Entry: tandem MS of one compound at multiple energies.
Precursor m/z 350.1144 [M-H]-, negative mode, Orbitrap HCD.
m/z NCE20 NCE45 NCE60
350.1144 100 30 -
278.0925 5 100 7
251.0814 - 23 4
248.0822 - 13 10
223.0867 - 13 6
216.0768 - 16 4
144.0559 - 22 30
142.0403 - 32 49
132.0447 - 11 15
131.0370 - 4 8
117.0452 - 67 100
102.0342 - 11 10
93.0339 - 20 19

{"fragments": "278.0925 C16H12N3O2-; 248.0822 C15H10N3O-; 216.0768 C11H10N3O2-; 144.0559 C8H6N3-; 142.0403 C8H4N3-; 132.0447 C8H6NO-; 102.0342 C7H4N-; 93.0339 C6H5O-", "formula": "C19H17N3O4", "smiles": "CCOC(=O)c1nc(NCc2ccc3c(c2)OCO3)c2ccccc2n1", "name": "ETHYL 4-{[(2H-1,3-BENZODIOXOL-5-YL)METHYL]AMINO}QUINAZOLINE-2-CARBOXYLATE"}
